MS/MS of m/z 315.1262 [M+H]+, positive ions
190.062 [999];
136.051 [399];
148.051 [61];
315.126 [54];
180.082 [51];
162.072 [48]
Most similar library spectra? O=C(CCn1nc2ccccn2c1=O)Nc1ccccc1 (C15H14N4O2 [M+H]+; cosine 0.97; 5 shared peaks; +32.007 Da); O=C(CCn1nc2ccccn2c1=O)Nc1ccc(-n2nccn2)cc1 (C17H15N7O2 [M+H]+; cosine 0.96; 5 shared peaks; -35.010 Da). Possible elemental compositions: C16H15FN4O2 (+3.2 ppm), C12H20F2O7 (+3.9 ppm), C16H24ClO2P (-4.2 ppm), C19H14N4O (+6.9 ppm); 47 CHNOPSFCl formulas within 10 ppm. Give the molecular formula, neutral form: C16H15FN4O2. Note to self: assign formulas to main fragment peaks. 190.062 C9H8N3O2+, 180.082 C10H11FNO+, 162.072 C10H9FN+, 136.051 C6H6N3O+. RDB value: 11. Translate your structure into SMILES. n12ccccc1nn(CCC(=O)Nc1ccc(C)c(F)c1)c2=O. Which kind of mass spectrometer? Bruker timsTOF Pro 2. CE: 20 eV. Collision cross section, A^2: 175.2.
